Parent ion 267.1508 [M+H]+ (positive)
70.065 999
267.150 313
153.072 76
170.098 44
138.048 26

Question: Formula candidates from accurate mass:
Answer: C14H19FN2O2 (+1.8 ppm), C11H20F2N2O3 (-2.5 ppm), C12H24FO3P (-4.5 ppm); 12 CHNOPSFCl formulas within 10 ppm
Question: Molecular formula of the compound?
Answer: C14H19FN2O2
Question: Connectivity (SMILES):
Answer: COc1cc(CCNC(=O)C2CCCN2)ccc1F
Question: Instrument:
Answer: Bruker timsTOF Pro 2
Question: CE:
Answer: 20/40/60 eV combined
Question: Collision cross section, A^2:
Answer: 156.2
